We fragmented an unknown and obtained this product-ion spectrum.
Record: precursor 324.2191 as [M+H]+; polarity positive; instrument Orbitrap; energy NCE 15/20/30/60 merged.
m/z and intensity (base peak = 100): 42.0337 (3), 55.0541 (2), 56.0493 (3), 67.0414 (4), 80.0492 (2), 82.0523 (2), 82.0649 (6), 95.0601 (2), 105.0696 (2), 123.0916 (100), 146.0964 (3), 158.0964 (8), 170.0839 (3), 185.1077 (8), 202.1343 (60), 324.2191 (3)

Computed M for [M+H]+: 324.2191 - 1.0073 = 323.2118
How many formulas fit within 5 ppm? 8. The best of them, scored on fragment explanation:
C16H26FN5O -1.0 ppm, 96%
C19H25N5 +2.6 ppm, 100%
C18H30ClN3 -3.1 ppm, 62%
C13H27F2N5O2 -4.5 ppm, 10%
The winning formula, C19H25N5, shows a +2.6 ppm deviation and RDBE 10.
Can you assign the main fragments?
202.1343 C12H16N3+, loss of C7H10N2
185.1077 C12H13N2+, loss of C7H13N3
123.0916 C7H11N2+, loss of C12H15N3
42.0337 C2H4N+, loss of C17H22N4
Each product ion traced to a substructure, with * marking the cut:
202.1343 *Nc1cnn(-c2cc(C)ccc2C)c1C
185.1077 *c1cnn(-c2cc(C)ccc2C)c1C
123.0916 *C(C)c1cc(C)n(C)n1
All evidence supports C19H25N5 with the connectivity Cc1ccc(C)c(-n2ncc(NC(C)c3cc(C)n(C)n3)c2C)c1.
